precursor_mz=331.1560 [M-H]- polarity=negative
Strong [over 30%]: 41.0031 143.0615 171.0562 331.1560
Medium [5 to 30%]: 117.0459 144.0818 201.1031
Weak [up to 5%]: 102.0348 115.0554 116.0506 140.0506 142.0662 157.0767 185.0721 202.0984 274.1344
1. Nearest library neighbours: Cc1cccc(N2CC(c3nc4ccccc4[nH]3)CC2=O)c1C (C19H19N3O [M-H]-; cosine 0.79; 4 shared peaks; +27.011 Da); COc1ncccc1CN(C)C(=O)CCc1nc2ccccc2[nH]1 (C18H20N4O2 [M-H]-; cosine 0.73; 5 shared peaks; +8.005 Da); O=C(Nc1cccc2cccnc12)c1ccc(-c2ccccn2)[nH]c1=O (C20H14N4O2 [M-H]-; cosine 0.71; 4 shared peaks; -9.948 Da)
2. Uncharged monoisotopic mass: 332.1637
3. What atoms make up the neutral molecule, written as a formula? C20H20N4O
4. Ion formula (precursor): C20H19N4O-
5. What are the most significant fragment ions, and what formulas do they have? 171.0562 C10H7N2O-, 143.0615 C9H7N2-, 41.0031 C2HO-
6. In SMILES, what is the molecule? CC(c1cccc(C#N)c1)N(C)C(=O)CCc1[nH]nc2ccccc12
7. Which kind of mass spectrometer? Orbitrap ID-X, MSn scans merged into one pseudo-MS2
8. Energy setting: merged NCE 20/30/40/60
